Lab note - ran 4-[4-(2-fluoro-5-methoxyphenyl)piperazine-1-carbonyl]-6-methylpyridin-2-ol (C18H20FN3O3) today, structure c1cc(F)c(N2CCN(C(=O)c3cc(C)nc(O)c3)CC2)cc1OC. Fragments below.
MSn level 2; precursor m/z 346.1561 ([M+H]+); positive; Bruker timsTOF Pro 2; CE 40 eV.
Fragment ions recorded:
intense [> 30 %]: 136.0400	108.0450. moderate [5–30 %]: 168.0821 [C9H11FNO+]	303.1146 [C16H16FN2O3+]	179.0821 [C9H11N2O2+]	209.1094 [C11H14FN2O+]	187.0878	154.0668 [C8H9FNO+]	180.0832 [C10H11FNO+]	166.0667 [C9H9FNO+]	205.0978	110.0602 [C6H8NO+].
CCS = 177.9
